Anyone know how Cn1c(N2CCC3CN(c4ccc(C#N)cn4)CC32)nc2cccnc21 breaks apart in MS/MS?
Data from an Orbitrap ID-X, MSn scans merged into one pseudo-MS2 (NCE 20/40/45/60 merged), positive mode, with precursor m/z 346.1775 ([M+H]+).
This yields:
77.0385   90
79.0541   154
95.0490   60
120.0555   64
121.0395   166
132.0555   62
149.0821   99
161.0822   144
170.0713   184
198.1025   913
227.1292   263
346.1776   999
